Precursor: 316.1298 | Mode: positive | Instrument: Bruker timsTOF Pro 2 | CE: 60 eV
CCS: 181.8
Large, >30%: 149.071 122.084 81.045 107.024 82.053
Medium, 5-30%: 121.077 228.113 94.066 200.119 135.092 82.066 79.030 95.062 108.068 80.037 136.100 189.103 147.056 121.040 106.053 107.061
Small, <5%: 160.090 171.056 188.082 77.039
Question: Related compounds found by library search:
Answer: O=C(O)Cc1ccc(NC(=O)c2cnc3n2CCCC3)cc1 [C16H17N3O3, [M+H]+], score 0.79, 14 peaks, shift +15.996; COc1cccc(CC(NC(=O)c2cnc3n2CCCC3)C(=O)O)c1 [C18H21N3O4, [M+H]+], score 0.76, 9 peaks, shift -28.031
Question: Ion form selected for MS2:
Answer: [M+H]+
Question: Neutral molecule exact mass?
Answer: 315.1219
Question: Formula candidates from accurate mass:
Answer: C10H23Cl2N5O2 (-1.1 ppm), C16H17N3O4 (+2.0 ppm), C14H19F2N3OS (+2.6 ppm), C13H21N3O4S (-8.7 ppm), C10H22ClN3O6 (+8.9 ppm); 43 CHNOPSFCl formulas within 10 ppm
Question: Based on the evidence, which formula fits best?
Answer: C16H17N3O4
Question: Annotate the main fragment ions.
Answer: 228.113 C13H14N3O+, 149.071 C8H9N2O+, 122.084 C7H10N2+, 121.077 C7H9N2+, 107.024 C5H3N2O+, 94.066 C6H8N+, 82.053 C4H6N2+, 81.045 C4H5N2+
Question: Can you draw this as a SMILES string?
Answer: c1(C(=O)O)ccc(NC(=O)c2cnc3n2CCCC3)cc1OC
Question: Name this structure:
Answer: 4-{5H,6H,7H,8H-imidazo[1,2-a]pyridine-3-amido}-2-methoxybenzoic acid
